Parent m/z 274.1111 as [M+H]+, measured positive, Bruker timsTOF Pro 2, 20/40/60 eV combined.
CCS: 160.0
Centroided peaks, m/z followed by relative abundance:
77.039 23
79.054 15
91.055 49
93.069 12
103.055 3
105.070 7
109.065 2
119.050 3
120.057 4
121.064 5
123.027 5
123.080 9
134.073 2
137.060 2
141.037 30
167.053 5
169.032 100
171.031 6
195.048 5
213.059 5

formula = C12H19NO4S
groups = alcohol; sulfonamide; benzene ring
smiles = O=S(=O)(NCCO)c1cc(C)c(C)cc1OCC
